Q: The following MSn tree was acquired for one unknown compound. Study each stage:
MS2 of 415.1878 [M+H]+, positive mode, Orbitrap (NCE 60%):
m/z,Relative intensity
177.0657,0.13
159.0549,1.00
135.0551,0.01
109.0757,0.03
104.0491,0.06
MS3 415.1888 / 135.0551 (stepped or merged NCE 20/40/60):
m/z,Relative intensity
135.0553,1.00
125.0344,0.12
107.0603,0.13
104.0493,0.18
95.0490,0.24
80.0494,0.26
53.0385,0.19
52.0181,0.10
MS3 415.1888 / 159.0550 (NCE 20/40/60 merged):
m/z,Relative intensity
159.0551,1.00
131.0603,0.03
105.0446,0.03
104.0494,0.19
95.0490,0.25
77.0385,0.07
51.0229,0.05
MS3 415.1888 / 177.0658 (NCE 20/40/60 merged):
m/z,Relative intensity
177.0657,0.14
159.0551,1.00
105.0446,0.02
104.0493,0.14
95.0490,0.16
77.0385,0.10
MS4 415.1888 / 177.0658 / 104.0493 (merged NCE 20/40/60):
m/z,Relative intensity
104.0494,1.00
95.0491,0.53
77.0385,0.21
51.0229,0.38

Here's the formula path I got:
C23H23N6O2+, minus C16H16N4O gives C7H7N2O+
C23H23N6O2+, minus C14H16N4O gives C9H7N2O+
C23H23N6O2+, minus C14H14N4 gives C9H9N2O2+, minus C2H3NO2 gives C7H6N+
Which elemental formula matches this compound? C23H22N6O2. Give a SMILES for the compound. Cc1cc(NC(=O)c2nn(C)c3ccccc23)ccc1NC(=O)c1cnc2n1CCC2.
